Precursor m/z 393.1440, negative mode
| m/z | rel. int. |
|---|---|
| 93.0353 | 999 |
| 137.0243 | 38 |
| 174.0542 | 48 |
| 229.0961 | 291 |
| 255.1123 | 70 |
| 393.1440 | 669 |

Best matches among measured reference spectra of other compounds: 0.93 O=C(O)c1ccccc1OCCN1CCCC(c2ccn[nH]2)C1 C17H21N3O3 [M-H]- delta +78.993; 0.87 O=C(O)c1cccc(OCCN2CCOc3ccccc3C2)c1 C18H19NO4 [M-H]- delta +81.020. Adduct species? [M-H]-. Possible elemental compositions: C20H21F3N2O3 (+2.2 ppm), C20H24F2N2O2S (-3.5 ppm), C10H28ClN6O6P (+4.1 ppm); 137 CHNOPSFCl formulas within 10 ppm. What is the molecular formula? C20H21F3N2O3. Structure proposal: O=C(O)c1ccccc1OCCN1CCN(c2cccc(C(F)(F)F)c2)CC1. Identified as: 2-(2-{4-[3-(trifluoromethyl)phenyl]piperazin-1-yl}ethoxy)benzoic acid. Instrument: Bruker timsTOF Pro 2. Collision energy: 20 eV. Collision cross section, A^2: 196.6.
